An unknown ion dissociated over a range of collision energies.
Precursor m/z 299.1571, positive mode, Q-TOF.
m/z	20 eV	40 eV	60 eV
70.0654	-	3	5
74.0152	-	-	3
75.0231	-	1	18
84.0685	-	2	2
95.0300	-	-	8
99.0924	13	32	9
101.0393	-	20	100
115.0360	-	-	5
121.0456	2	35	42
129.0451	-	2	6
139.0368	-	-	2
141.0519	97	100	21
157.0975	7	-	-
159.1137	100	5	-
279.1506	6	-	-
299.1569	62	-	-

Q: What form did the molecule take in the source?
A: [M+H]+
Q: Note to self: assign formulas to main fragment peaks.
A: 159.1137 C7H15N2O2+; 141.0519 C8H7F2+; 99.0924 C5H11N2+; 75.0231 C6H3+
Q: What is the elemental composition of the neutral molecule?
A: C15H20F2N2O2
Q: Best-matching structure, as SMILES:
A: CC(c1ccc(F)cc1F)N1CCN(CCC(=O)O)CC1
